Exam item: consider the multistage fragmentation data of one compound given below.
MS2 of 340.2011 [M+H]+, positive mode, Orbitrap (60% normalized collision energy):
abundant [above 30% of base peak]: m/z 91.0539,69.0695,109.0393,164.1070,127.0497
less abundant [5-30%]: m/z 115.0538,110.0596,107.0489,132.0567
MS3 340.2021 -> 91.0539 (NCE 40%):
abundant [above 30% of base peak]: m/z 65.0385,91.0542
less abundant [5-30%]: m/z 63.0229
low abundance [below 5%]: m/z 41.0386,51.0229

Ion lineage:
C20H26N3O2+ -(C13H19N3O2)-> C7H7+
Formula	C20H25N3O2
Smiles	N(C(=O)c1cc(C)n(C(C)C2CC2)n1)C1(c2ccc(OC)cc2)CC1
